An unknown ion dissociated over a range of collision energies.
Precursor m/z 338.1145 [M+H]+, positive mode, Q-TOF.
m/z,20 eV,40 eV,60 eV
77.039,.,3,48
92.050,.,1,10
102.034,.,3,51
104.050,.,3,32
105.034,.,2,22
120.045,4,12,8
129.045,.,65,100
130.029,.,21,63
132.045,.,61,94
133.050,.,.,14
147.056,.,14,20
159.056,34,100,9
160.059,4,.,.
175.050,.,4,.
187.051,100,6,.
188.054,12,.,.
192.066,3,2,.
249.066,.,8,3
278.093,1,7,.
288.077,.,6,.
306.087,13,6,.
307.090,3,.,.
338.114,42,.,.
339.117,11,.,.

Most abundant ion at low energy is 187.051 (C10H7N2O2+); at high energy it is 129.045 (C8H5N2+).
- Product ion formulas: 306.087 C17H12N3O3+, 187.051 C10H7N2O2+, 159.056 C9H7N2O+, 147.056 C8H7N2O+, 132.045 C8H6NO+, 130.029 C8H4NO+, 129.045 C8H5N2+, 120.045 C7H6NO+
- Write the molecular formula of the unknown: C18H15N3O4
- SMILES: COC(=O)c1ccccc1NC(=O)Cn1cnc2ccccc2c1=O
